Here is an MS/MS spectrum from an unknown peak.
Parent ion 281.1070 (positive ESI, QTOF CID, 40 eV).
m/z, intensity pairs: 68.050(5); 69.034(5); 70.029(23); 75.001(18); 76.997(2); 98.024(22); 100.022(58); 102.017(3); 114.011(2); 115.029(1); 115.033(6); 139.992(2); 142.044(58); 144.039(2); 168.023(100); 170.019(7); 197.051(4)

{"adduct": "[M+H]+", "formula": "C12H16N4O2S", "smiles": "C12(O)CCN(C(=O)Nc3nc(C4CC4)ns3)CC1C2"}
